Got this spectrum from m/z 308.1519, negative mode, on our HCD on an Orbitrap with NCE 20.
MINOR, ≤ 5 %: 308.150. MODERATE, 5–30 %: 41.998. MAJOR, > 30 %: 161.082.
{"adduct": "[M-H]-", "neutral_mass": "309.1590", "candidate_formulas": "C17H19N5O (+0.7 ppm), C9H23N7O3S (+2.8 ppm), C12H19F4N5 (+4.9 ppm); 10 CHNOPSFCl formulas within 5 ppm", "formula": "C17H19N5O", "smiles": "C(=O)(NCCc1ccccc1)Nc1cccn2nc(CC)nc12", "name": "3-{2-ETHYL-[1,2,4]TRIAZOLO[1,5-A]PYRIDIN-8-YL}-1-(2-PHENYLETHYL)UREA"}
